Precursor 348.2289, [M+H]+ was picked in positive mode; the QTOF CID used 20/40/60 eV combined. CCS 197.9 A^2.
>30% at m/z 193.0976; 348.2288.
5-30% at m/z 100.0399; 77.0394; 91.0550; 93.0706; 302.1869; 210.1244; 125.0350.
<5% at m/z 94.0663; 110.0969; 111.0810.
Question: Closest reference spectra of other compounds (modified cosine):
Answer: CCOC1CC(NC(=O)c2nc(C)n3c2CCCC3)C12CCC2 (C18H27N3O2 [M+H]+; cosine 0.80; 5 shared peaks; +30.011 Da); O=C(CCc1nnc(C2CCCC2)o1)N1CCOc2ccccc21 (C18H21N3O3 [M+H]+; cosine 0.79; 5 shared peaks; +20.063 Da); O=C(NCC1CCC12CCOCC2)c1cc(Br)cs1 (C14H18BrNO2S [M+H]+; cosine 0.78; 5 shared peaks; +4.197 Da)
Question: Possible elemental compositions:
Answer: C19H29N3O3 (+2.1 ppm), C12H26FN9O2 (+6.5 ppm), C14H27F2N7O (-8.3 ppm); 20 CHNOPSFCl formulas within 10 ppm
Question: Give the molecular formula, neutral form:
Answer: C19H29N3O3
Question: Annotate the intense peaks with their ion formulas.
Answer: 302.1869 C17H24N3O2+, 210.1244 C10H16N3O2+, 193.0976 C10H13N2O2+, 125.0350 C5H5N2O2+, 94.0663 C6H8N+, 93.0706 C7H9+, 91.0550 C7H7+, 77.0394 C6H5+
Question: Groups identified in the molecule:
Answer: amide
Question: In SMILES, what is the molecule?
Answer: CCOC1CC(NC(=O)CCc2nnc(C3CCCC3)o2)C12CCC2
Question: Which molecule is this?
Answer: 3-(5-cyclopentyl-1,3,4-oxadiazol-2-yl)-N-{3-ethoxyspiro[3.3]heptan-1-yl}propanamide
